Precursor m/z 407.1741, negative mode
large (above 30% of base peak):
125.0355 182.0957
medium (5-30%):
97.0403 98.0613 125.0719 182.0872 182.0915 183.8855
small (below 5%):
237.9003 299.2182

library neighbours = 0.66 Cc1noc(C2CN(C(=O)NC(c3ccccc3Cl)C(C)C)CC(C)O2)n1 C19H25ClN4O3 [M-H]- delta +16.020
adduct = [M+HCOO]-
formula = C18H23FN4O3
fragments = 182.0872 C9H11FN2O-; 125.0719 C6H9N2O-; 125.0355 C5H5N2O2-; 98.0613 C5H8NO-; 97.0403 C4H5N2O-
groups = urea; benzene ring; morpholine; aryl fluoride
smiles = Cc1noc(C2CN(C(=O)NC(C)c3ccc(F)c(C)c3)CC(C)O2)n1
instrument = Bruker timsTOF Pro 2
collision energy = 60 eV
ccs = 214.8
